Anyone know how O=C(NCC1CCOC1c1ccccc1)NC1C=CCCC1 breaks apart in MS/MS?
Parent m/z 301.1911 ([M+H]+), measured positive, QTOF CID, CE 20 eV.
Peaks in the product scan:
high [30-100%]	153.1025 [C8H13N2O+]
mid [5-30%]	96.0808 [C6H10N+] 141.1027 [C7H13N2O+] 143.0859 [C11H11+] 161.0965 [C11H13O+] 178.1234 [C11H16NO+] 221.1285 [C12H17N2O2+] 301.1919 [C18H25N2O2+]
CCS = 176.3
